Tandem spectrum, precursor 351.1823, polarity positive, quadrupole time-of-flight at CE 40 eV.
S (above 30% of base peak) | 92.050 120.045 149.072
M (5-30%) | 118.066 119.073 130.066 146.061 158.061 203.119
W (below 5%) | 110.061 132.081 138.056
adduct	[M+H]+
neutral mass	350.1743
precursor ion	C20H23N4O2+
fragments	203.119 C12H15N2O+; 149.072 C8H9N2O+; 120.045 C7H6NO+; 118.066 C8H8N+; 92.050 C6H6N+
formula	C20H22N4O2
rdbe	12
groups	amide, lactam, pyridine
smiles	Cc1cccc(C(=O)NCC2CC(=O)N(C3CC3)C2c2cccnc2)n1
